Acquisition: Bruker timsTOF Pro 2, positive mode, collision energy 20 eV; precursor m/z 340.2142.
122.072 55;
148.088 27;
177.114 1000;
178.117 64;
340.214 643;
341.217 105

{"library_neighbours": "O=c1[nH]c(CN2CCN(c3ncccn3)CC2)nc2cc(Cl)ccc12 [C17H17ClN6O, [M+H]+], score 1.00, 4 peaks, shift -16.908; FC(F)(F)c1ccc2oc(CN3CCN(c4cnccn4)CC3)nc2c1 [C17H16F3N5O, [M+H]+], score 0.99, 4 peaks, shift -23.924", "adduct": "[M+H]+", "candidate_formulas": "C16H34FNOS2 (+1.0 ppm), C19H25N5O (+3.0 ppm), C15H31ClFN3O2 (-5.8 ppm); 21 CHNOPSFCl formulas within 10 ppm", "formula": "C19H25N5O", "precursor_ion": "C19H26N5O+", "smiles": "Cc1cc(C)c(NC(=O)CN2CCN(c3cnccn3)CC2)c(C)c1"}
